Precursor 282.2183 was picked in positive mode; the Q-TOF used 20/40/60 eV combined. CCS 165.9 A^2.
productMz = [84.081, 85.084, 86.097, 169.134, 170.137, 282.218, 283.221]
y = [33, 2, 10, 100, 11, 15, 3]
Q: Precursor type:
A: [M+H]+
Q: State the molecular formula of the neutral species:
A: C15H27N3O2
Q: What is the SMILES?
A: CCC(C)C(N)C(=O)N1CCCC(N2CCCC2=O)C1
